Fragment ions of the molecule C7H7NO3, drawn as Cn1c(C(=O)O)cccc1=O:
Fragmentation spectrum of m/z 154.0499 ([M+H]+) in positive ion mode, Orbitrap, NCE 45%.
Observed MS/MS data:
data = {41.0384: 16, 42.0337: 6, 56.0492: 23, 65.0383: 8, 66.0336: (24, "C4H4N+"), 67.0413: (13, "C4H5N+"), 78.0336: (8, "C5H4N+"), 93.0207: (8, "C5H3NO+"), 94.0285: (83, "C5H4NO+"), 96.0442: (18, "C5H6NO+"), 108.0442: (6, "C6H6NO+"), 110.0599: (40, "C6H8NO+"), 112.0391: (100, "C5H6NO2+"), 126.0548: (10, "C6H8NO2+"), 140.0341: (9, "C6H6NO3+"), 154.0499: (31, "C7H8NO3+")}
